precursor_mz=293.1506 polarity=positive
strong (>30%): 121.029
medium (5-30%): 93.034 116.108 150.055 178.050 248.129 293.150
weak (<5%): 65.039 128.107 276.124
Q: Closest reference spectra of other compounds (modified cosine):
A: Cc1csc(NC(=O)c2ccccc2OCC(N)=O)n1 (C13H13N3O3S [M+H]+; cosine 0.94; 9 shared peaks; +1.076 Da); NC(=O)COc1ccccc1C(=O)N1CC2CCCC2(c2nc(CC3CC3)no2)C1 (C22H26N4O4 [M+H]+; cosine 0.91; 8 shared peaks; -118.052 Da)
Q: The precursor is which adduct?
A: [M+H]+
Q: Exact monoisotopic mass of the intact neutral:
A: 292.1423
Q: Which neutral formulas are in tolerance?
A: C12H21FN2O5 (-0.4 ppm), C8H20N8O2S (+1.1 ppm), C15H20N2O4 (+3.5 ppm), C9H21N6O3P (+7.0 ppm), C10H18F2N6O2 (-8.9 ppm); 24 CHNOPSFCl formulas within 10 ppm
Q: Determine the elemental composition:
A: C15H20N2O4
Q: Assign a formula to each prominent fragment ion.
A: 178.050 C9H8NO3+; 150.055 C8H8NO2+; 121.029 C7H5O2+; 116.108 C6H14NO+; 93.034 C6H5O+
Q: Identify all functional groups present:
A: amide; benzene ring
Q: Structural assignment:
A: CC1COCCN(C(=O)c2ccccc2OCC(N)=O)C1
Q: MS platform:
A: Bruker timsTOF Pro 2
Q: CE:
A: 20/40/60 eV combined
Q: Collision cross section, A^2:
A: 165.5
